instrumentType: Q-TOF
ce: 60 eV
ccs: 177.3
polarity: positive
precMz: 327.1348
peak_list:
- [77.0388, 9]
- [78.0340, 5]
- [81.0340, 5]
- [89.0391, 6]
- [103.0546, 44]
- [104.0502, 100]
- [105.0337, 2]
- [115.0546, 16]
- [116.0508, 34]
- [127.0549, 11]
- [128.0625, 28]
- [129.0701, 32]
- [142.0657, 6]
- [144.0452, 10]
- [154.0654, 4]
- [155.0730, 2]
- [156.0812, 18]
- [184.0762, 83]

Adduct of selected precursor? [M+H]+. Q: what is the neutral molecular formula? C18H18N2O4. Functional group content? carboxylic acid, amide, benzene ring, pyrrolidine. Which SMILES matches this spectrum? O=C(O)C1CCCN1C(=O)c1nc(-c2ccccc2)oc1C1CC1.
